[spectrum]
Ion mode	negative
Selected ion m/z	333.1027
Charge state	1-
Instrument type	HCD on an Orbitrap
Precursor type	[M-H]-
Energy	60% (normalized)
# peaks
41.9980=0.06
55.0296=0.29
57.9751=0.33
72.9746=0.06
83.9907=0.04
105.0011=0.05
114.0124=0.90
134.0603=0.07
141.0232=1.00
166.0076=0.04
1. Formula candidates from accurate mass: C15H18N4O3S (0.0 ppm), C15H24ClO4P (-0.3 ppm), C13H12F2N8O (-0.7 ppm), C15H15F5N2O (-1.4 ppm), C16H11FN8 (+2.7 ppm); 41 CHNOPSFCl formulas within 5 ppm
2. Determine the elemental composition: C15H18N4O3S
3. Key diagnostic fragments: 41.9980 = cyanate
4. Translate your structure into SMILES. COC(=O)CSc1nnc(CNC(=O)c2cccc(C)c2)n1C
